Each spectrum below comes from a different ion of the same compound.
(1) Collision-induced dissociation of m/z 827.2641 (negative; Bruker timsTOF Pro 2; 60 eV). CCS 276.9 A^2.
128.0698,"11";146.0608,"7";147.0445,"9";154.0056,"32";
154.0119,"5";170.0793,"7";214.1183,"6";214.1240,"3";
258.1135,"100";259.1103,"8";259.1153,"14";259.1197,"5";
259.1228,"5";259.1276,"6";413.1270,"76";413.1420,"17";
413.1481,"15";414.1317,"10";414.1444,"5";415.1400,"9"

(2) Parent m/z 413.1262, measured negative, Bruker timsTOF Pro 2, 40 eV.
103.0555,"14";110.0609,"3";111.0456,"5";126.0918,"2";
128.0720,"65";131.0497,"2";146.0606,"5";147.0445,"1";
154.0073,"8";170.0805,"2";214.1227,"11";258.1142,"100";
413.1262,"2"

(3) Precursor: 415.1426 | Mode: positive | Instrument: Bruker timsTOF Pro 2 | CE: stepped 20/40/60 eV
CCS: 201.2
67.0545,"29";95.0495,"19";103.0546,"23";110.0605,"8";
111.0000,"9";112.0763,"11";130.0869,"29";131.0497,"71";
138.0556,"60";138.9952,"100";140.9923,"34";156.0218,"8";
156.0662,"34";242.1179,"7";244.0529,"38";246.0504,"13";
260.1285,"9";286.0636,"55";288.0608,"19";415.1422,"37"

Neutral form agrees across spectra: 414.1357 from 827.2641 as [2M-H]-; 414.1335 from 413.1262 as [M-H]-; 414.1353 from 415.1426 as [M+H]+.
formula	C22H23ClN2O4
fragments	from the [M+H]+ precursor, 286.0636 C16H13ClNO2+, 244.0529 C14H11ClNO+, 138.9952 C7H4ClO+, 138.0556 C7H8NO2+, 131.0497 C9H7O+
smiles	O=C(CC(NC(=O)c1ccccc1Cl)c1ccccc1)NC1CCC(C(=O)O)C1
